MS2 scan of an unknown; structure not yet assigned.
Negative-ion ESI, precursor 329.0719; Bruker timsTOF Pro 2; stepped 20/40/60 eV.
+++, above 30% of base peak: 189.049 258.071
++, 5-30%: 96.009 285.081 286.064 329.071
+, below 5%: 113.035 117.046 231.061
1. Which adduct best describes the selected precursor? [M-H]-
2. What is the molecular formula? C15H14N4O3S
3. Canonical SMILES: Cc1csc(-c2cccc(NC(=O)CC3NC(=O)NC3=O)c2)n1
4. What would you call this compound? 2-(2,5-dioxoimidazolidin-4-yl)-N-[3-(4-methyl-1,3-thiazol-2-yl)phenyl]acetamide
